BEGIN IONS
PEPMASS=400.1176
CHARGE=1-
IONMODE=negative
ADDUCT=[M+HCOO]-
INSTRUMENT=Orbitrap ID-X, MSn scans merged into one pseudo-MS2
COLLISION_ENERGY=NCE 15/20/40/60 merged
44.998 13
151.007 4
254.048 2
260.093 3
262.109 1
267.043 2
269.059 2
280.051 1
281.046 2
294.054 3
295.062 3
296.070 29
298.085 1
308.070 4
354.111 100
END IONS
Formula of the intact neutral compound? C18H18ClN5O
Tentative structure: OCCCNc1cc(-c2ccnc(Nc3cccc(Cl)c3)n2)ccn1
